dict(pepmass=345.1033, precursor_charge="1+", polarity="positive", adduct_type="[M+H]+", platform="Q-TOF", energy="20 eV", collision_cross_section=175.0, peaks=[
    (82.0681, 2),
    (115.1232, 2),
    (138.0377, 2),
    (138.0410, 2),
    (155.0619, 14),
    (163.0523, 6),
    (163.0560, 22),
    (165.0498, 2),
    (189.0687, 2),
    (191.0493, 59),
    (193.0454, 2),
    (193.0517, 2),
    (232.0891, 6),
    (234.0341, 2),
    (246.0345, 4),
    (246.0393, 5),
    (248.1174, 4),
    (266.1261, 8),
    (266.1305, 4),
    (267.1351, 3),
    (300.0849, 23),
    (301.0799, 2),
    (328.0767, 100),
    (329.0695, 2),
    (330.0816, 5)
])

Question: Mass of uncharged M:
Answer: 344.0955
Question: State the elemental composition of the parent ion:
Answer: C13H18FN4O4S+
Question: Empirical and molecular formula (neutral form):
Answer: C13H17FN4O4S
Question: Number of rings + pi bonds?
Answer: 7
Question: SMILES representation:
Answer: NC(=O)c1cc(NC(=O)C2CCN(S(N)(=O)=O)CC2)ccc1F
